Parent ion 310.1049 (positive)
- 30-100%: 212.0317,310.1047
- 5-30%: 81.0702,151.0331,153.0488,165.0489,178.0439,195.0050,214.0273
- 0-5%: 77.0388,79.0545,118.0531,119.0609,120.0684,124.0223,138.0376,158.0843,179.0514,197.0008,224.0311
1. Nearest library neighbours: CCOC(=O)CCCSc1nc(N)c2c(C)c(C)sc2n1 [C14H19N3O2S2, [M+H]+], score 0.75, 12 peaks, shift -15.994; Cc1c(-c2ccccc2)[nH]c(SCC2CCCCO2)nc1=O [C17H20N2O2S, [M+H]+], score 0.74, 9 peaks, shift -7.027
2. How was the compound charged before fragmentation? [M+H]+
3. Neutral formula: C14H19N3OS2
4. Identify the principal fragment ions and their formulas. 212.0317 C8H10N3S2+, 195.0050 C8H7N2S2+, 178.0439 C8H8N3S+, 165.0489 C8H9N2S+, 81.0702 C6H9+, 79.0545 C6H7+
5. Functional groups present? thioether; thiophene; pyrimidine
6. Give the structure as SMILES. Cc1sc2nc(SCC3CCCCO3)nc(N)c2c1C
7. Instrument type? Bruker timsTOF Pro 2
8. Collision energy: stepped 20/40/60 eV
9. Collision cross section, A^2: 168.7
